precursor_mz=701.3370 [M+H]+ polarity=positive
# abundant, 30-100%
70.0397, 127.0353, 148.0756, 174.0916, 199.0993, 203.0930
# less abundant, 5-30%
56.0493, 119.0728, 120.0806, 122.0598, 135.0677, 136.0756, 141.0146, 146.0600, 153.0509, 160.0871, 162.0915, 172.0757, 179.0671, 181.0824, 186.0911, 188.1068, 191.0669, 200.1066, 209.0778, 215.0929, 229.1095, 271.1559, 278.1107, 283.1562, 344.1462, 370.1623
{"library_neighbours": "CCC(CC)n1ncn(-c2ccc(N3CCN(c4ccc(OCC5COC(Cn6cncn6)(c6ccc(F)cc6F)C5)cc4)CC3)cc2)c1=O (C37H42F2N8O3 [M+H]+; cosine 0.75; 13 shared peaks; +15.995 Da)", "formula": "C37H42F2N8O4", "fragments": "278.1107 C14H14F2N3O+, 215.0929 C11H11N4O+, 203.0930 C10H11N4O+, 174.0916 C11H12NO+, 148.0756 C9H10NO+, 146.0600 C9H8NO+, 127.0353 C7H5F2+, 70.0397 C2H4N3+", "class": "Piperazines", "smiles": "CCC(C(C)O)n1ncn(-c2ccc(N3CCN(c4ccc(OCC5COC(Cn6cncn6)(c6ccc(F)cc6F)C5)cc4)CC3)cc2)c1=O", "name": "Posaconazole", "instrument": "Orbitrap ID-X", "collision_energy": "NCE 45"}
